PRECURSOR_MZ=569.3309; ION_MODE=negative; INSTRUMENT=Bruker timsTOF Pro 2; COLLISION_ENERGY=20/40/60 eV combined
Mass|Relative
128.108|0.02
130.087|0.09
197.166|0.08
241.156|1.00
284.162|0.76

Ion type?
[2M-H]-
Formula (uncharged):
C13H23N3O4
What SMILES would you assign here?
CC(C)CC(NC(=O)C1CCCN(C(N)=O)C1)C(=O)O
